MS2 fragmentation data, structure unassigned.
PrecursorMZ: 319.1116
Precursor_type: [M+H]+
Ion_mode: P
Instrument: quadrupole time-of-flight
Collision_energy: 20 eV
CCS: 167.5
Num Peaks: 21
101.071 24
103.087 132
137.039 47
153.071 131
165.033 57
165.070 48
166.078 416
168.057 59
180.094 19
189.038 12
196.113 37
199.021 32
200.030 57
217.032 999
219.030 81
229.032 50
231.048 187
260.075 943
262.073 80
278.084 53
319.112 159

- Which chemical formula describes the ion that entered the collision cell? C16H19N2O3S+
- Assignment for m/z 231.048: C13H11O2S+
- Lost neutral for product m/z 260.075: C2H5NO
- Molecular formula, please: C16H18N2O3S
- How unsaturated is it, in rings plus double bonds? 9
- Groups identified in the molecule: amide; sulfonamide; benzene ring
- Which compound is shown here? N-methyl-2-{N-methyl[1,1'-biphenyl]-2-sulfonamido}acetamide
- Please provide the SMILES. CNC(=O)CN(C)S(=O)(=O)c1ccccc1-c1ccccc1
